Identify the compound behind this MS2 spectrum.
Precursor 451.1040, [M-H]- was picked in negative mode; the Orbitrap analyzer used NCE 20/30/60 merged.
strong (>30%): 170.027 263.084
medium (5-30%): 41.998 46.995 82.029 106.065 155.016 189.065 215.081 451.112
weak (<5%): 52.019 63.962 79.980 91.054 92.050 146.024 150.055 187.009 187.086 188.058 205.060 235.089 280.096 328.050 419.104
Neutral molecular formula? C20H25ClN4O2S2
Connectivity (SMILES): CCCSc1ncc(Cl)c(C(=O)NC(CCSC)C(=O)Nc2ccc(C)cc2)n1
